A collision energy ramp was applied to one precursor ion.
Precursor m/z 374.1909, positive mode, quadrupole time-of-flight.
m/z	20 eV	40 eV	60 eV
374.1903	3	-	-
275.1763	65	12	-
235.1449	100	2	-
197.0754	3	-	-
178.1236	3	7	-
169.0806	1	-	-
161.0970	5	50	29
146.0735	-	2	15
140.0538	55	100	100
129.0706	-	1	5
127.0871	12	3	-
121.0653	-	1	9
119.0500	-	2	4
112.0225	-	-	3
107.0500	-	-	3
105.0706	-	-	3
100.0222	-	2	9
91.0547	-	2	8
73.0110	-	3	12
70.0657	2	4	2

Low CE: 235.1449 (C13H19N2O2+) most intense. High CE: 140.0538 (C7H10NS+) most intense.
Question: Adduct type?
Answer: [M+H]+
Question: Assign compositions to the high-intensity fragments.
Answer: 275.1763 C16H23N2O2+, 235.1449 C13H19N2O2+, 161.0970 C11H13O+, 140.0538 C7H10NS+, 127.0871 C6H11N2O+
Question: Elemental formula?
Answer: C20H27N3O2S
Question: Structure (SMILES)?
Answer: COc1ccc(C2CCCN2C(=O)CNC(C)(C)c2ncc(C)s2)cc1
Question: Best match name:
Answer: 1-[2-(4-methoxyphenyl)pyrrolidin-1-yl]-2-{[2-(5-methyl-1,3-thiazol-2-yl)propan-2-yl]amino}ethan-1-one
